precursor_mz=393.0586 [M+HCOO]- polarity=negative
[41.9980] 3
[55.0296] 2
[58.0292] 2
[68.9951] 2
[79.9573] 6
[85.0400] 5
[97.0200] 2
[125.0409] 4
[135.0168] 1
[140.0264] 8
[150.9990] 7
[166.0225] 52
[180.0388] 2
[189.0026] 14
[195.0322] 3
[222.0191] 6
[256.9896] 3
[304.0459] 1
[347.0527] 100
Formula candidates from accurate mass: C12H13FN2O9 (-0.3 ppm), C13H12ClF3N4O2 (+0.9 ppm), C9H19ClFN4O3PS (+4.6 ppm); 66 CHNOPSFCl formulas within 5 ppm
Candidate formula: C13H12ClF3N4O2
Assign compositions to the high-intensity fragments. 347.0527 C13H11ClF3N4O2-, 189.0026 C5F3N4O-, 140.0264 C5H3FN3O-
Which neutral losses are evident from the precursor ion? CH2O2 (formic acid from the adduct) to 347.0527
Resolved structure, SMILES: Cc1ccc(NC(=O)Cn2nc(C(F)(F)F)n(C)c2=O)cc1Cl
Which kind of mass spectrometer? Orbitrap ID-X, MSn scans merged into one pseudo-MS2
CE: merged NCE 15/20/40/60
